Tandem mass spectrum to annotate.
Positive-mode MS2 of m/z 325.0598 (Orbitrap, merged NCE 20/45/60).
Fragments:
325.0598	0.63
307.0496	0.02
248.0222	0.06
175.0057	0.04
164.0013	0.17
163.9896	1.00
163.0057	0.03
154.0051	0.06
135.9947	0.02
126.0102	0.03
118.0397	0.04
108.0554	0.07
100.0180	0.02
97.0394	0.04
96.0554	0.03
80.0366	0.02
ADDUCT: [M+H]+
FORMULA: C15H9ClN6O
SMILES: N#Cc1ccc(Cl)c(C(=O)Nc2cnn(-c3ncccn3)c2)c1
NAME: 2-chloro-5-cyano-N-[1-(pyrimidin-2-yl)-1H-pyrazol-4-yl]benzamide
